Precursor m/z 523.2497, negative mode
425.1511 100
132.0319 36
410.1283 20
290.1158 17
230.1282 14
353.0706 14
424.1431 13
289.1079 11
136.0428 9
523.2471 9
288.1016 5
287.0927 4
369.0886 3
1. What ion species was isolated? [M-H]-
2. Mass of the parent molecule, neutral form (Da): 524.2570
3. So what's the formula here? C27H36N6O3S
4. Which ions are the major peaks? 410.1283 C20H20N5O3S-, 353.0706 C17H13N4O3S-
5. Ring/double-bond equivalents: 13
6. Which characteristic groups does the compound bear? tertiary amine, aniline nitrogen, sulfonamide, benzene ring, pyrrolidine, pyrimidine
7. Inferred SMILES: N(C(C)(C)C)S(=O)(=O)c1cccc(Nc2nc(Nc3ccc(OCCN4CCCC4)cc3)ncc2C)c1
8. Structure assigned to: Fedratinib
9. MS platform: Orbitrap ID-X
10. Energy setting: 45% (normalized)
